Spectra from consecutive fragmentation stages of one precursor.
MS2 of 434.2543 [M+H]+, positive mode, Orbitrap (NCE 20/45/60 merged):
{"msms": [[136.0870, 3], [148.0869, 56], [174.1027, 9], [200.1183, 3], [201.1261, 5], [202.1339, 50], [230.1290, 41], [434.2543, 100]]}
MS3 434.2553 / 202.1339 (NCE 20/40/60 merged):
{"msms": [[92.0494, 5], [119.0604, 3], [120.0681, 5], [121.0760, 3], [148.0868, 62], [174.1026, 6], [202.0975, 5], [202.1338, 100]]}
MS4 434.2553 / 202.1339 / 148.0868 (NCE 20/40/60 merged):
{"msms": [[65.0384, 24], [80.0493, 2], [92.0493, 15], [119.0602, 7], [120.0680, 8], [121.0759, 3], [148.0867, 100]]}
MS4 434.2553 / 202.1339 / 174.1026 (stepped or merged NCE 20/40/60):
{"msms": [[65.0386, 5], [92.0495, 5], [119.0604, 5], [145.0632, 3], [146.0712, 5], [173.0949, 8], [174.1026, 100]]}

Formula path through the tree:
C25H32N5O2+, minus C13H16N2O2 gives C12H16N3+, minus C4H6 gives C8H10N3+
C25H32N5O2+, minus C13H16N2O2 gives C12H16N3+, minus C2H4 gives C10H12N3+
1. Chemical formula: C25H31N5O2
2. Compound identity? 1-{4-[4-(1-{5H,6H,7H-cyclopenta[c]pyridazin-3-yl}piperidine-4-carbonyl)piperazin-1-yl]phenyl}ethan-1-one
3. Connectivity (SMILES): CC(=O)c1ccc(N2CCN(C(=O)C3CCN(c4cc5c(nn4)CCC5)CC3)CC2)cc1
